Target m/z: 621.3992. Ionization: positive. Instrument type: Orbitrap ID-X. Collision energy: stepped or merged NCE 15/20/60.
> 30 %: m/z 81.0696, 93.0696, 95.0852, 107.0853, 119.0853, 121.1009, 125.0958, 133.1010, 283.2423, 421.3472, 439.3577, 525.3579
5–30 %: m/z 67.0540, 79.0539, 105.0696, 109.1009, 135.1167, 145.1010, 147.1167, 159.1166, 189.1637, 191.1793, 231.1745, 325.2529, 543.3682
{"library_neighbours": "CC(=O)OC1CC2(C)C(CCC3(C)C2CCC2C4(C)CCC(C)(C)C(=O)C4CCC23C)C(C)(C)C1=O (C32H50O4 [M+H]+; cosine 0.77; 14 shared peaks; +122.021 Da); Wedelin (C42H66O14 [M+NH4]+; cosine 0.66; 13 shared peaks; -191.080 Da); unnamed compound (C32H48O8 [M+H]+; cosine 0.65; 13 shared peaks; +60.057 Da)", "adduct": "[M+H]+", "formula": "C35H56O9", "fragments": "439.3577 C30H47O2+, 421.3472 C30H45O+, 125.0958 C8H13O+, 107.0853 C8H11+, 95.0852 C7H11+", "np_class": "Terpenoids / Triterpenoids", "groups": "carboxylic acid; ester; alcohol; steroid-type tetracycle", "smiles": "C=C(C)C(O)CCC(C)(O)C1(O)CCC2(C)C1C(OC(C)=O)CC1C3(C)CCC(OC(=O)CC(=O)O)C(C)(C)C3CCC12C"}
